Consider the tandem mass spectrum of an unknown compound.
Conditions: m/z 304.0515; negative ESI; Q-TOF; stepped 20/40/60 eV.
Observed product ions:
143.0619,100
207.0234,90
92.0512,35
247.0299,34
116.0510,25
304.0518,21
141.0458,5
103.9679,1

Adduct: [M-H]-
Precursor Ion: C12H10N5O3S-
Fragments: 207.0234 C9H7N2O2S-, 143.0619 C9H7N2-, 141.0458 C9H5N2-
Formula: C12H11N5O3S
Smiles: Cc1nc(NS(=O)(=O)c2cnn(-c3ccccc3)c2)no1
